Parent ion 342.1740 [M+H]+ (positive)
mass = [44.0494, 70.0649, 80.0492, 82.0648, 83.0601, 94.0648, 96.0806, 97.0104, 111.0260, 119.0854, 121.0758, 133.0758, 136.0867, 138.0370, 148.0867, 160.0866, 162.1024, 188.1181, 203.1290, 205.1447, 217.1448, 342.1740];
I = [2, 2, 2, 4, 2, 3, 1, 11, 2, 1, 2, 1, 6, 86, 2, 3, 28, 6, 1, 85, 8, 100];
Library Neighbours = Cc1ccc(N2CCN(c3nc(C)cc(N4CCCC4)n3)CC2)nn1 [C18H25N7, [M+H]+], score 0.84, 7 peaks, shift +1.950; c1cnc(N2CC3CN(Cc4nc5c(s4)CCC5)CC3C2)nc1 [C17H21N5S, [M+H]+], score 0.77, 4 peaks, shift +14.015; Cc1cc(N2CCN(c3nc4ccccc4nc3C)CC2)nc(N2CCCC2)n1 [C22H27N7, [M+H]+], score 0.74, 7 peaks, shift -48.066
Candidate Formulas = C10H27N7O2S2 (-0.1 ppm), C18H23N5S (-2.0 ppm), C20H24ClN3 (+2.5 ppm), C15H29F2NOS2 (+2.5 ppm), C14H26ClF2N3O2 (-4.2 ppm); 18 CHNOPSFCl formulas within 5 ppm
Formula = C18H23N5S
Fragments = 217.1448 C12H17N4+, 205.1447 C11H17N4+, 188.1181 C11H14N3+, 162.1024 C9H12N3+, 138.0370 C7H8NS+, 136.0867 C7H10N3+, 82.0648 C5H8N+
Smiles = c1cc(N2CCN(Cc3nc4c(s3)CCC4)CC2)nnc1C1CC1
Instrument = Orbitrap ID-X
Collision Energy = stepped or merged NCE 20/30/60
